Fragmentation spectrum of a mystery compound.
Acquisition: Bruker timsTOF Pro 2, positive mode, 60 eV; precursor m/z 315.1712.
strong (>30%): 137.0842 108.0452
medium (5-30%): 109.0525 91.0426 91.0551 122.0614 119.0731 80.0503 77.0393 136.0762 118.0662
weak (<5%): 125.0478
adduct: [M+H]+
formula: C18H22N2O3
groups: amide; benzene ring; pyridine
smiles: CCCc1cc(C(=O)Nc2ccc(OC(C)C)cc2)cc(=O)[nH]1
